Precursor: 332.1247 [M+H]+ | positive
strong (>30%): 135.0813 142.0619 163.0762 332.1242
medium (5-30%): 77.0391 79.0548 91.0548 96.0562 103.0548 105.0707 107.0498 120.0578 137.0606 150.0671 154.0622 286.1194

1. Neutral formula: C16H17N3O5
2. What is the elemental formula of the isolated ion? C16H18N3O5+
3. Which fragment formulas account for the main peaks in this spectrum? 286.1194 C15H16N3O3+, 163.0762 C10H11O2+, 142.0619 C5H8N3O2+, 135.0813 C9H11O+, 105.0707 C8H9+
4. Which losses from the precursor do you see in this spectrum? CH2O2 (formic acid (or H2O + CO)) to 286.1194
5. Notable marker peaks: 77.0391 = phenyl
6. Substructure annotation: carboxylic acid, amide, methoxy, benzene ring, pyrazole
7. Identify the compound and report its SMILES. n1cc(NC(=O)C2COc3ccc(OC)cc3C2)cn1CC(=O)O
8. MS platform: Bruker timsTOF Pro 2
9. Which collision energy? 20/40/60 eV combined
10. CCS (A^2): 184.3
